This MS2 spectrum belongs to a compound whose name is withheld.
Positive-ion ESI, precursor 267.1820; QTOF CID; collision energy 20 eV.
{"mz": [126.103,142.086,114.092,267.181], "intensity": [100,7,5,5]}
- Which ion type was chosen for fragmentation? [M+H]+
- What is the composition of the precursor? C13H23N4O2+
- What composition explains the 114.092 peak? C6H12NO+
- Give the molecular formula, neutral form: C13H22N4O2
- Tentative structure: CCc1[nH]nc(NC(=O)CNC(=O)C(C)(C)C)c1C
